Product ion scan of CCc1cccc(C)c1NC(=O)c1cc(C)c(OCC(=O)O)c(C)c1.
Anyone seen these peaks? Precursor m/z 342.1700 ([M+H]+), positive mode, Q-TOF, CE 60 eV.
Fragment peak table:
high, >30%: 149.060 [C9H9O2+], 91.055 [C7H7+], 120.058 [C8H8O+], 121.065 [C8H9O+]
mid, 5-30%: 77.040 [C6H5+], 137.060 [C8H9O2+], 93.071 [C7H9+], 207.067 [C11H11O4+]
CCS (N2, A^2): 187.7
